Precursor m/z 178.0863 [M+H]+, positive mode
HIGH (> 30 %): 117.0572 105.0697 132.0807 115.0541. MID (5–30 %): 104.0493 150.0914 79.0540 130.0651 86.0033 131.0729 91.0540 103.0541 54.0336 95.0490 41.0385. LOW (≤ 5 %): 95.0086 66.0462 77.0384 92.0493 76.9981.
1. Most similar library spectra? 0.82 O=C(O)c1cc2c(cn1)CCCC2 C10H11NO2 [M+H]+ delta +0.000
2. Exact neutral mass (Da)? 177.0790
3. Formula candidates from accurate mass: C10H11NO2 (+0.3 ppm)
4. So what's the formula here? C10H11NO2
5. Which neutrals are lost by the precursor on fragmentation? CO (carbon monoxide) to 150.0914, CH2O2 (formic acid (or H2O + CO)) to 132.0807
6. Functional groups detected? carboxylic acid; pyridine
7. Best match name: 5,6,7,8-tetrahydroquinoline-2-carboxylic acid
8. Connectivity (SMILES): O=C(O)c1ccc2c(n1)CCCC2
9. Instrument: Orbitrap ID-X
10. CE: 60% (normalized)
